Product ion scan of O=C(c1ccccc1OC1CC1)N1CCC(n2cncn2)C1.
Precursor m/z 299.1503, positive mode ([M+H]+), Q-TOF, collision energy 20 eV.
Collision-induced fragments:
INTENSE, >30%	179.1294 161.0599 [C10H9O2+] 133.0653 [C9H9O+] 117.0703 [C9H9+]
MODERATE, 5-30%	299.1513 [C16H19N4O2+] 133.0288 [C8H5O2+] 115.0548 [C9H7+] 110.0968
